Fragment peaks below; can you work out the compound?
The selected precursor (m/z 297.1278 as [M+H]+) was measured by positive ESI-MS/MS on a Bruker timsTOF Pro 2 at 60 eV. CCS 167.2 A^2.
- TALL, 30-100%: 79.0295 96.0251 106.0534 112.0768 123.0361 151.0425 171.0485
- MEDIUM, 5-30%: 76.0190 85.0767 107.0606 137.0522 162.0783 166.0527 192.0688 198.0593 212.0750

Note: [M+H]+ assumed; M = 297.1278 - 1.0073 = 296.1205 Da.
formula_candidates=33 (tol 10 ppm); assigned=C12H14F2N6O; error=+2.7 ppm; rdbe=8
Assigned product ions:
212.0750 C8H8F2N5+, loss of C4H7NO
198.0593 C7H6F2N5+, loss of C5H9NO
171.0485 C6H5F2N4+, loss of C6H10N2O
166.0527 C6H5FN5+, loss of C6H10FNO
112.0768 C6H10NO+, loss of C6H5F2N5
85.0767 C4H9N2+, loss of C8H6F2N4O
79.0295 C4H3N2+, loss of C8H12F2N4O
Suggested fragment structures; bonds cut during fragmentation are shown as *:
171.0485 *c1ccc2nnc(C(F)F)n2n1
112.0768 *CCN(CC*)C(C)=O
85.0767 *N1CCN(*)CC1
Record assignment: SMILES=CC(=O)N1CCN(c2ccc3nnc(C(F)F)n3n2)CC1; formula=C12H14F2N6O
